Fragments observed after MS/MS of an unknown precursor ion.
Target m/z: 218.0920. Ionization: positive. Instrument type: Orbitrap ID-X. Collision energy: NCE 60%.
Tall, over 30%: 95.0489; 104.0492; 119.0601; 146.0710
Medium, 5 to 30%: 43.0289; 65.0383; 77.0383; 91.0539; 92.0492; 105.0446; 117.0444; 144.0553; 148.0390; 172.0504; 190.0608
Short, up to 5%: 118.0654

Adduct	[M+H]+
Formula	C11H11N3O2
Smiles	CCn1cnnc1-c1ccc(C(=O)O)cc1
Name	4-(4-ethyl-4H-1,2,4-triazol-3-yl)benzoic acid
